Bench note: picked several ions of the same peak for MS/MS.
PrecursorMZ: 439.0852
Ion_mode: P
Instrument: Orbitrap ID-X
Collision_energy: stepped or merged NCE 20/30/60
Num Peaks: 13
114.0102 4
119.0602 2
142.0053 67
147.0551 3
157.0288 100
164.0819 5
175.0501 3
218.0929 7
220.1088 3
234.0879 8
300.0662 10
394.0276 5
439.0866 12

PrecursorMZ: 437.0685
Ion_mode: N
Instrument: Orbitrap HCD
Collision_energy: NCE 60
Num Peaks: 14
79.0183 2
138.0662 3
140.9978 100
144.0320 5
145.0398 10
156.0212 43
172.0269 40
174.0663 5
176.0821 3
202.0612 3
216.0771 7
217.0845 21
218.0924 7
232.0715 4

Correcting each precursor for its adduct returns 438.0779 from 439.0852 as [M+H]+, 438.0758 from 437.0685 as [M-H]-.
Which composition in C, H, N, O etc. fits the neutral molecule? C18H19ClN4O5S
Major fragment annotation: from the [M-H]- precursor, 218.0924 C11H12N3O2-; 216.0771 C11H10N3O2-; 176.0821 C9H10N3O-
What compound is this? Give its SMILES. COc1ccc(Cl)cc1NS(=O)(=O)c1cc(-c2[nH]ncc2C(=O)N(C)C)oc1C
Exam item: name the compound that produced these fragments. 5-{4-[(5-CHLORO-2-METHOXYPHENYL)SULFAMOYL]-5-METHYLFURAN-2-YL}-N,N-DIMETHYL-1H-PYRAZOLE-4-CARBOXAMIDE
